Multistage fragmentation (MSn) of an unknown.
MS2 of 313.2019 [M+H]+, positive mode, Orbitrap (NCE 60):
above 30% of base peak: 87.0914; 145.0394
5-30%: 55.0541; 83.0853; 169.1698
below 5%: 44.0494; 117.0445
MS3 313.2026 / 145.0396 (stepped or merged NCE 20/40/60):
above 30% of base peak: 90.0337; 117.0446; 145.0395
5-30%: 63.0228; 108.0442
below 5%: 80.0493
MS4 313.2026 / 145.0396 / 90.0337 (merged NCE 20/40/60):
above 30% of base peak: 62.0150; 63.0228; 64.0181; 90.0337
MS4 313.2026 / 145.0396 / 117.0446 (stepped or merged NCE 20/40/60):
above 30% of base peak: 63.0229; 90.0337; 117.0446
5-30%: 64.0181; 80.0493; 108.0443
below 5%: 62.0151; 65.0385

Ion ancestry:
C18H25N4O+, minus C10H20N2 gives C8H5N2O+, minus C2HNO gives C6H4N+
C18H25N4O+, minus C10H20N2 gives C8H5N2O+, minus CO gives C7H5N2+
FORMULA: C18H24N4O
NAME: 1-CYCLOHEXYL-4-{1H-PYRROLO[2,3-B]PYRIDINE-3-CARBONYL}PIPERAZINE
SMILES: O=C(c1c[nH]c2ncccc12)N1CCN(C2CCCCC2)CC1
